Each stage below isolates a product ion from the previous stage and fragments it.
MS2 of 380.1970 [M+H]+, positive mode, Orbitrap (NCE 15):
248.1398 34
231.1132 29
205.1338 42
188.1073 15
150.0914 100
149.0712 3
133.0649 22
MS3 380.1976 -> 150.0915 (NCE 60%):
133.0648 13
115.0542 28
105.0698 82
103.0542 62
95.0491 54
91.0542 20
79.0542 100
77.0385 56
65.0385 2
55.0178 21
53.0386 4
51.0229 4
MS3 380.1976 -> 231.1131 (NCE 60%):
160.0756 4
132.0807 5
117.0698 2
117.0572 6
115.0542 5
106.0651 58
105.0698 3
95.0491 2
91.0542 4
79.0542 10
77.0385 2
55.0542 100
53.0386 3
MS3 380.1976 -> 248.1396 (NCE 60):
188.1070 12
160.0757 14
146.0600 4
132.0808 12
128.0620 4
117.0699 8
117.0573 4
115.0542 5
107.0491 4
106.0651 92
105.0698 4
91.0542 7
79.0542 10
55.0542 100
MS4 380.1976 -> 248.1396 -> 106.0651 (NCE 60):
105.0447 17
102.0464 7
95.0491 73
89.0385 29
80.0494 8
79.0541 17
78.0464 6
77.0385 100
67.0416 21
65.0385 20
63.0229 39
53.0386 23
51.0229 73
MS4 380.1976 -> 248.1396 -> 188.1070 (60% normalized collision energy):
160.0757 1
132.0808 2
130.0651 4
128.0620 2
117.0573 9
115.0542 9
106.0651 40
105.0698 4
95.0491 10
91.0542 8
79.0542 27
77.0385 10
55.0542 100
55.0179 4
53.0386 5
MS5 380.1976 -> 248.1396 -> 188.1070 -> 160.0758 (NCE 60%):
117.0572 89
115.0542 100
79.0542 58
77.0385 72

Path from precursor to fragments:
C22H26N3O3+ -(C13H14N2O2)-> C9H12NO+
C22H26N3O3+ -(C9H11NO)-> C13H15N2O2+
C22H26N3O3+ -(C9H8O)-> C13H18N3O2+ -(C6H10N2O2)-> C7H8N+
C22H26N3O3+ -(C9H8O)-> C13H18N3O2+ -(CH4N2O)-> C12H14NO+ -(C2H4)-> C10H10NO+
Assigned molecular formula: C22H25N3O3
Structure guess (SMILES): O=C(NCc1cccc(NC(=O)C2CCC2)c1)NC1c2ccccc2CC1O
